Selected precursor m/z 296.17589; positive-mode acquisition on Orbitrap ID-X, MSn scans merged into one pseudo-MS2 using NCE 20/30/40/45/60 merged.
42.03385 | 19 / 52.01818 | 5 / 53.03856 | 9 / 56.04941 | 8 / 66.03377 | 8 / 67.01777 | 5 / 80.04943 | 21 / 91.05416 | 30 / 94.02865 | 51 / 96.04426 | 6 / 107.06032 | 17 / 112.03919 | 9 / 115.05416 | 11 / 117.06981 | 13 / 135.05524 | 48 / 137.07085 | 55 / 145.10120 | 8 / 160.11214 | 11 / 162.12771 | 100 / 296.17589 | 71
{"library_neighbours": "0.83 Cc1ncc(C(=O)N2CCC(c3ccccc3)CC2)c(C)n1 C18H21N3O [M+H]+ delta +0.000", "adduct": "[M+H]+", "formula": "C18H21N3O", "diagnostic_ions": "91.05416 = benzyl/tropylium", "groups": "amide; benzene ring; pyrrolidine; pyrimidine", "smiles": "Cc1ncc(C(=O)N2CCC(Cc3ccccc3)C2)c(C)n1"}
